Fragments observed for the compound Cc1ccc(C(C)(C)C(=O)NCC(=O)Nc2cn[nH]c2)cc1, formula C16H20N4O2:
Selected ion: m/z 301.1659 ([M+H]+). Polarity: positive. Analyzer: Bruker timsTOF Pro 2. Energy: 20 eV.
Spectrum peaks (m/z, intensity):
1) 84.055: 2
2) 105.068: 4
3) 133.102: 100
4) 141.077: 8
5) 190.121: 8
6) 218.109: 3
7) 218.117: 20
8) 219.125: 5
Ion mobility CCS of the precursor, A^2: 177.4
